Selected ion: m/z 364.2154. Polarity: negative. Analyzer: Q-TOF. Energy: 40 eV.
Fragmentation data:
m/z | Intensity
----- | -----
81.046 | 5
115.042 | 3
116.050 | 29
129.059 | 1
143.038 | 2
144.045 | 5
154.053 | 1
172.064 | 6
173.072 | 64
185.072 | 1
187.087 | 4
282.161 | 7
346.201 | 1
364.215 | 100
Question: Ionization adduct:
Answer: [M-H]-
Question: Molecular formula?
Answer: C21H27N5O
Question: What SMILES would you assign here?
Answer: CN(CC1CCCN(C)C1c1cnn(C)c1)C(=O)c1cccc2cc[nH]c12
Question: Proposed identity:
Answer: N-methyl-N-{[(2R,3S)-1-methyl-2-(1-methyl-1H-pyrazol-4-yl)piperidin-3-yl]methyl}-1H-indole-7-carboxamide
